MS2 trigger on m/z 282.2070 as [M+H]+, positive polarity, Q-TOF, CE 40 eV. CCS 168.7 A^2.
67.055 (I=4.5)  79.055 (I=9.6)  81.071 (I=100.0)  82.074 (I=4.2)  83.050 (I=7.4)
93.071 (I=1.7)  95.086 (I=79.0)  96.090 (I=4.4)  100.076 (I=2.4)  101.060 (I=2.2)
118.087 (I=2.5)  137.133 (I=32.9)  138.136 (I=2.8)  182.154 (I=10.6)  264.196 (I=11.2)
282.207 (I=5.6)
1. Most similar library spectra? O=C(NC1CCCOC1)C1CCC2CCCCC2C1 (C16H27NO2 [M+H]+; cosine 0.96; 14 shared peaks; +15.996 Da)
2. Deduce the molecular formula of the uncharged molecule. C16H27NO3
3. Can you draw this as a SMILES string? O=C(NC1(CO)CCOC1)C1CCCC2CCCCC21
4. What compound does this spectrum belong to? N-[3-(hydroxymethyl)oxolan-3-yl]-decahydronaphthalene-1-carboxamide
